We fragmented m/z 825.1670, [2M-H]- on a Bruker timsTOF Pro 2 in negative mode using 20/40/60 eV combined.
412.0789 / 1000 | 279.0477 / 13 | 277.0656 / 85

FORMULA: C20H19N3O3S2
PRECURSOR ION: C40H37N6O6S4-
